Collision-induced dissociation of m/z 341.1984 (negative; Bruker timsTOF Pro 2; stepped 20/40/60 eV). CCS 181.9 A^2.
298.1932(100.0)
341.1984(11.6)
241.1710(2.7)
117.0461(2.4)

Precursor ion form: [M-H]-. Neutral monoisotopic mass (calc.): 342.2056. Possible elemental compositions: C19H26N4O2 (+0.3 ppm), C16H30ClF3N2 (+2.1 ppm), C14H32FN2O4P (-7.9 ppm), C16H30N4O2S (-9.6 ppm); 32 CHNOPSFCl formulas within 10 ppm. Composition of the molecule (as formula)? C19H26N4O2. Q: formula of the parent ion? C19H25N4O2-. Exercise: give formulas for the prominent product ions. 298.1932 C18H24N3O-. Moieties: amide; imide; aniline nitrogen; urea; benzene ring. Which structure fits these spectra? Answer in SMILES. NC(=O)NC(=O)CNc1ccccc1NC12CC3CC(CC(C3)C1)C2. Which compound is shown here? [2-({2-[(adamantan-1-yl)amino]phenyl}amino)acetyl]urea.
